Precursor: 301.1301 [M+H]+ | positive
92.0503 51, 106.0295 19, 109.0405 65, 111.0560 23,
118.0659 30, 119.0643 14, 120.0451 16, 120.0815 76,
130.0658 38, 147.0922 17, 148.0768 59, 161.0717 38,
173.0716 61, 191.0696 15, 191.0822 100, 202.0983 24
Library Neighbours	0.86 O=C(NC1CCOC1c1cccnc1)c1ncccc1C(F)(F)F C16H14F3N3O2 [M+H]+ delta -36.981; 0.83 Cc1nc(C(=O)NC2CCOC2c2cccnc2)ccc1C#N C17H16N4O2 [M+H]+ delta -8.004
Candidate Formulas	C12H25FO3S2 (-0.3 ppm), C15H16N4O3 (+1.9 ppm), C12H20ClF3N2O (+4.0 ppm), C9H17N8O2P (+5.4 ppm); 36 CHNOPSFCl formulas within 10 ppm
Formula	C15H16N4O3
Smiles	Cc1cc(C(=O)NC2CCOC2c2cccnc2)nc(O)n1
Name	2-hydroxy-6-methyl-N-[(2R,3S)-2-(pyridin-3-yl)oxolan-3-yl]pyrimidine-4-carboxamide
Instrument	Bruker timsTOF Pro 2
Collision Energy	40 eV
Ccs	174.8
